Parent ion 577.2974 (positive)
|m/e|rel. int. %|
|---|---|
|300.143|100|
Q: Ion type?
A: [2M+Na]+
Q: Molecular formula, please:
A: C13H19N5O2
Q: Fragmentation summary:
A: 300.143 C13H19N5NaO2+
Q: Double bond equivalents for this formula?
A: 7
Q: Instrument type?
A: Bruker timsTOF Pro 2
Q: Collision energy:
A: 20/40/60 eV combined
Q: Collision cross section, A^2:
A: 239.7
